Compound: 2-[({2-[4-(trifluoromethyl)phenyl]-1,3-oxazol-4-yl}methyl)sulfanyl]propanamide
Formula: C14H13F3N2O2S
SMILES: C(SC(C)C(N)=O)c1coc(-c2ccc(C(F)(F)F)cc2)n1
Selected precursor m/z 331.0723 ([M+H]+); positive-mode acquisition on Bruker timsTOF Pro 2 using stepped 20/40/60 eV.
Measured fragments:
171.0421 <100>, 151.0358 <44>, 286.0515 <41>, 226.0481 <36>, 198.0530 <28>, 331.0730 <14>
Collision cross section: 170.6
